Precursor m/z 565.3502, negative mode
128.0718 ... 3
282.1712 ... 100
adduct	[2M-H]-
formula	C15H25NO4
precursor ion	C30H49N2O8-
smiles	CC1CCCC(OCC(=O)N2CCC(C(=O)O)CC2)C1
instrument	Bruker timsTOF Pro 2
collision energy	40 eV
ccs	246.1
